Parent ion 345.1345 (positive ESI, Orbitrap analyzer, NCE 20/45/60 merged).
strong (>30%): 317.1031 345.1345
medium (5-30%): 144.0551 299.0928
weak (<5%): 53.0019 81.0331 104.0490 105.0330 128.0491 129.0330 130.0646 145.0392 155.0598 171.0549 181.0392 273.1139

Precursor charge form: [M+H]+
Predicted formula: C20H16N4O2
Candidate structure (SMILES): CCOC(=O)c1cnc2nc(-c3ccccc3)nn2c1-c1ccccc1
